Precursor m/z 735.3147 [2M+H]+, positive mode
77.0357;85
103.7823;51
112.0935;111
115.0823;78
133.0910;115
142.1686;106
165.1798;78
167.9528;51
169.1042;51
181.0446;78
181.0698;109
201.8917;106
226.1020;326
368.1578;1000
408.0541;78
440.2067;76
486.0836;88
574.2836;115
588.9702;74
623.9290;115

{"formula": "C20H21N3O4", "smiles": "CC(NC(=O)C1(C(=O)O)CCC1)c1ccc(NC(=O)c2ccncc2)cc1", "instrument": "Bruker timsTOF Pro 2", "collision_energy": "20/40/60 eV combined", "ccs": "230.6"}
